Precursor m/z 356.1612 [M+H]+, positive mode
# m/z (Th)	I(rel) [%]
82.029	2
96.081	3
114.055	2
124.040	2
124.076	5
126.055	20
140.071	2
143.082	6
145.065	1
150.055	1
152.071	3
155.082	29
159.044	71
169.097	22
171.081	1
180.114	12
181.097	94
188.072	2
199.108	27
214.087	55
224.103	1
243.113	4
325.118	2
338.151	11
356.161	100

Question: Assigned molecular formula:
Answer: C19H21N3O4
Question: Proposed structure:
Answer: CNC(=O)C1CC(=O)N(C2CN(C(=O)c3cc4cccc(C)c4o3)C2)C1
Question: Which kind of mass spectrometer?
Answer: Bruker timsTOF Pro 2
Question: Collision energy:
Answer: 20 eV
Question: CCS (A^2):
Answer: 188.3
